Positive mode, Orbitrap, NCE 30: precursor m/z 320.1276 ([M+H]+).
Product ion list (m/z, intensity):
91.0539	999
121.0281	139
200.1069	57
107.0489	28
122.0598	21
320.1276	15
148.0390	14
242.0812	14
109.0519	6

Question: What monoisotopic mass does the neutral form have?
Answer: 319.1208
Question: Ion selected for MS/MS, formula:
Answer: C20H18NO3+
Question: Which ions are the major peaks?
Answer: 200.1069 C13H14NO+, 121.0281 C7H5O2+, 91.0539 C7H7+
Question: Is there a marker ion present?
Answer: 91.0539 = benzyl/tropylium
Question: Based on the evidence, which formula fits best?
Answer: C20H17NO3
Question: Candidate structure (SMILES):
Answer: O=C(Nc1ccc(O)cc1)c1ccccc1OCc1ccccc1
